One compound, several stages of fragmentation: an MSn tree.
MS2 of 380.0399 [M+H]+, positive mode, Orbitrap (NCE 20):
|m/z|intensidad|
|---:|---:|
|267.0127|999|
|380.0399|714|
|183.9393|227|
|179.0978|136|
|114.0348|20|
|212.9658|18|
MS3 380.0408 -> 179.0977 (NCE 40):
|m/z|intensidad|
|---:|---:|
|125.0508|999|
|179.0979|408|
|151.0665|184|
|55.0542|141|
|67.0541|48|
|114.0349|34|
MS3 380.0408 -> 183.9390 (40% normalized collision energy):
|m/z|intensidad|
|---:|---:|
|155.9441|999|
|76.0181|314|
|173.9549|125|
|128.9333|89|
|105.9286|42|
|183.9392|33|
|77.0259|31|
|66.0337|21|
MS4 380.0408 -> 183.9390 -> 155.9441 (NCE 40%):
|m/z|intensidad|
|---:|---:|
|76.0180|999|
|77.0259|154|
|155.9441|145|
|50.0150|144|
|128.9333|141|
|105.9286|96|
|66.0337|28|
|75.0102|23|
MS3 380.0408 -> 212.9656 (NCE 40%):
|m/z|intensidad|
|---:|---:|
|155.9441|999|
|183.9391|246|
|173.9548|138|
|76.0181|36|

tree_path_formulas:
C16H16BrFN3O2+ -(C6H4BrNO2)-> C10H12FN2+
C16H16BrFN3O2+ -(C10H13FN2O)-> C6H3BrNO+ -(CO)-> C5H3BrN+
C16H16BrFN3O2+ -(C9H10FNO)-> C7H6BrN2O+
Question: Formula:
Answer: C16H15BrFN3O2
Question: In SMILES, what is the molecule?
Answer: c1(OCC2CCN(C(=O)c3cncc(Br)c3)C2)ccc(F)cn1
Question: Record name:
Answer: 3-bromo-5-(3-{[(5-fluoropyridin-2-yl)oxy]methyl}pyrrolidine-1-carbonyl)pyridine
